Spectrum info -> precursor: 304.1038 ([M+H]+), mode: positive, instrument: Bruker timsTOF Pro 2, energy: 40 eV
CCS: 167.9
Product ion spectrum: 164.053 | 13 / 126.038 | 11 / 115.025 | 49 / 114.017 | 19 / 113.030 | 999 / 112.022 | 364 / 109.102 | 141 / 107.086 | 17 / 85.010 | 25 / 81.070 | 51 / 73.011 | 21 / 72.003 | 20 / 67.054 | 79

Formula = C13H21NO3S2
Smiles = Cc1cnc(CS(=O)(=O)CC2(O)CCC(C)CC2)s1
